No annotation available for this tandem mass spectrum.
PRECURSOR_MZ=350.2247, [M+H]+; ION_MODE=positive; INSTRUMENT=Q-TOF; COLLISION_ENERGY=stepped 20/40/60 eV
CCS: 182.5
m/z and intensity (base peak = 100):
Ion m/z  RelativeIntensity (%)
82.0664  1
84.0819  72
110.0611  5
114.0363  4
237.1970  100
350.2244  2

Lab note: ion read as [M+H]+, so M = 350.2247 - 1.0073 = 349.2174 Da.
Searched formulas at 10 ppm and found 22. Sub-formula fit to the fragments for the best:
C12H28FN9S +0.5 ppm, 100%
C16H29F2N3O3 -0.8 ppm, 100%
C19H28FN3O2 +2.5 ppm, 100%
C19H31N3OS -3.9 ppm, 100%
C12H25F2N9O +6.9 ppm, 100%
Tied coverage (C19H28FN3O2 / C12H28FN9S). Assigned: C19H28FN3O2 | +2.5 ppm | RDBE 7
Fragment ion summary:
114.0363 C5H5FNO+, loss of C14H24N2O
84.0819 C5H10N+, loss of C14H19FN2O2; tetrahydropyridinium (piperidine type)
Identified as CC1CCCC(CNC(=O)N2CCC(Oc3ncccc3F)CC2)C1 (molecular formula C19H28FN3O2).
